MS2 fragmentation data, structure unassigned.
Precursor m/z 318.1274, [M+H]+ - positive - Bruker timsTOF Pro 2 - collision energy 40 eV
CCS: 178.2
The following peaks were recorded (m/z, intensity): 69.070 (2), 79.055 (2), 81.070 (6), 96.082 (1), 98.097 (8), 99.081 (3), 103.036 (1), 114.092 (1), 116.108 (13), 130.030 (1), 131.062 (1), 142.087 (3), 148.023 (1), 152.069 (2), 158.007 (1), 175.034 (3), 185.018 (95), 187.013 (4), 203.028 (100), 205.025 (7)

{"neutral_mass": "317.1198", "fragments": "203.028 C10H7N2OS+; 185.018 C10H5N2S+; 116.108 C6H14NO+; 98.097 C6H12N+; 81.070 C6H9+", "formula": "C16H19N3O2S", "smiles": "s1cc(NC(=O)N2CCC(CO)CC2)c(-c2ccccc2)n1"}
